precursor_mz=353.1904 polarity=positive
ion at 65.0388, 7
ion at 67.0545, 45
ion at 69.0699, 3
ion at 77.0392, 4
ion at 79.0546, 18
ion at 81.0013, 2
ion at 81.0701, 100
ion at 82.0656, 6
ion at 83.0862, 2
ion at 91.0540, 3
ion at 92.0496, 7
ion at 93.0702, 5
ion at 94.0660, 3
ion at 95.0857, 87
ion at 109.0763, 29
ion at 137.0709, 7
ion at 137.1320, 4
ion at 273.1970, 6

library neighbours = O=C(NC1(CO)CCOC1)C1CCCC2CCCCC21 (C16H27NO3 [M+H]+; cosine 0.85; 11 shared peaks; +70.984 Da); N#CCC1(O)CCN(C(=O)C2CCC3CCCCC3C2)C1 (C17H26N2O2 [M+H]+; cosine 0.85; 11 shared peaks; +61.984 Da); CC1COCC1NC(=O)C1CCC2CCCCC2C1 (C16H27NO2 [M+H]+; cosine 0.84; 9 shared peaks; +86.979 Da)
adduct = [M+H]+
candidate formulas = C16H22F2N6O (+2.3 ppm), C18H28N2O3S (+3.0 ppm), C21H24F4 (+4.9 ppm), C19H21FN6 (+5.5 ppm); 45 CHNOPSFCl formulas within 10 ppm
formula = C18H28N2O3S
fragments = 109.0763 C6H9N2+, 95.0857 C7H11+, 81.0701 C6H9+, 79.0546 C6H7+, 67.0545 C5H7+
smiles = CS(=O)(=O)C1(c2noc(C3CCCC4CCCCC43)n2)CCCC1
instrument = Bruker timsTOF Pro 2
collision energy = 60 eV
ccs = 182.5
